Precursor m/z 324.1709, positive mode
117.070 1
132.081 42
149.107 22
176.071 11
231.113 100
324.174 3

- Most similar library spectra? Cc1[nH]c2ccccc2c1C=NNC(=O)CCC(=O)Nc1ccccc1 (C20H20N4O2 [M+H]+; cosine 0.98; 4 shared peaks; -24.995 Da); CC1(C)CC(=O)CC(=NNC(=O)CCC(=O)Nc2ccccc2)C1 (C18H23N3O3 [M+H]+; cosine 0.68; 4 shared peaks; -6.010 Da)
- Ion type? [M+H]+
- Neutral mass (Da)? 323.1634
- Which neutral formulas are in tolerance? C19H21N3O2 (+0.8 ppm), C14H24F3N3S (-2.1 ppm), C13H27Cl2N5 (-2.3 ppm); 16 CHNOPSFCl formulas within 5 ppm
- Which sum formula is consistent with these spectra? C19H21N3O2
- Determine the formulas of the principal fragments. 231.113 C13H15N2O2+, 149.107 C9H13N2+, 132.081 C9H10N+
- Which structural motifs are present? amide, benzene ring
- Annotated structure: c1ccccc1NC(=O)CCC(=O)NN=C(C)c1ccc(C)cc1
- Instrument: Orbitrap ID-X
- CE: NCE 20
